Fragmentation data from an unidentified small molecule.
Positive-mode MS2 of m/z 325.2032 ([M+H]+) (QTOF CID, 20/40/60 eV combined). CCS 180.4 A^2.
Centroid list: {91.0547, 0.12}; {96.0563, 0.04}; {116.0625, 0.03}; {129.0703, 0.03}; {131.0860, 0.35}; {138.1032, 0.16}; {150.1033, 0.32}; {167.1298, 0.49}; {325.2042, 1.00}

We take [M+H]+, so the intact neutral weighs 325.2032 - 1.0073 = 324.1959 Da.
10 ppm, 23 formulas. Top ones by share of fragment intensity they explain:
C16H25FN4O2 -0.7 ppm, 100%
C19H24N4O +2.8 ppm, 100%
C12H21FN10 +7.6 ppm, 100%
NOTE: C19H24N4O and C12H21FN10 tie on coverage -> reporting C19H24N4O (+2.8 ppm, RDBE 10)
Which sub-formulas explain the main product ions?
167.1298 C8H15N4+, loss of C11H10O
150.1033 C8H12N3+, loss of C11H13NO
138.1032 C7H12N3+, loss of C12H13NO
131.0860 C10H11+, loss of C9H14N4O
91.0547 C7H7+, loss of C12H18N4O; benzyl/tropylium
In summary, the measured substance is O=C(NCc1nnc2n1CCCCC2)C1CCCc2ccccc21, of composition C19H24N4O.
